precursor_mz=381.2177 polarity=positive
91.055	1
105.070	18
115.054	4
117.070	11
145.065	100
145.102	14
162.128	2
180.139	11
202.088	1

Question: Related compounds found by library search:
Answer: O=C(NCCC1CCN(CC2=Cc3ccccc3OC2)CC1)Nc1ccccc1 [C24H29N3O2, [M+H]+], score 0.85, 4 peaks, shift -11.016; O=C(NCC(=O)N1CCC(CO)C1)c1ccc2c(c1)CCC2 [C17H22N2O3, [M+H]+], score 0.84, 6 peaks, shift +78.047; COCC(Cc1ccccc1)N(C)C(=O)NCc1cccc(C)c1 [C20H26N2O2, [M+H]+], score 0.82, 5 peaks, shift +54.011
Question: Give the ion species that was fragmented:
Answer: [M+H]+
Question: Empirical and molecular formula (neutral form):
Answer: C23H28N2O3
Question: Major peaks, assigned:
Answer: 180.139 C11H18NO+; 145.102 C11H13+; 145.065 C10H9O+; 117.070 C9H9+; 105.070 C8H9+
Question: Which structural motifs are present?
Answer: amide, alcohol, benzene ring
Question: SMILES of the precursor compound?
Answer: Cc1ccc(CC(CO)CNC(=O)CNC(=O)c2ccc3c(c2)CCC3)cc1
Question: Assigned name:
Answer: 2-[(2,3-dihydro-1H-inden-5-yl)formamido]-N-{3-hydroxy-2-[(4-methylphenyl)methyl]propyl}acetamide
Question: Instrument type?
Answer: Bruker timsTOF Pro 2
Question: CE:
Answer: 40 eV
Question: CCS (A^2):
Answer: 202.2
